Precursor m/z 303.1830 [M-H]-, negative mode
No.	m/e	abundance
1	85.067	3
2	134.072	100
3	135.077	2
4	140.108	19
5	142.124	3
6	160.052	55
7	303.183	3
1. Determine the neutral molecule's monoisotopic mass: 304.1899
2. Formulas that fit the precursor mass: C16H24N4O2 (+1.2 ppm), C11H25ClN8 (+4.0 ppm), C14H29N2O3P (-4.3 ppm), C9H21FN10O (+6.2 ppm), C12H20N10 (+10.0 ppm); 13 CHNOPSFCl formulas within 10 ppm
3. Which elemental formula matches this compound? C16H24N4O2
4. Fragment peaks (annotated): 160.052 C8H6N3O-; 142.124 C8H16NO-; 140.108 C8H14NO-; 134.072 C7H8N3-
5. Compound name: N-(6-cyclopropylpyridazin-3-yl)-3-(hydroxymethyl)-3-propylpyrrolidine-1-carboxamide
6. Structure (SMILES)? CCCC1(CO)CCN(C(=O)Nc2ccc(C3CC3)nn2)C1
7. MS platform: Bruker timsTOF Pro 2
8. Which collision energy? 40 eV
9. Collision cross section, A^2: 181.4
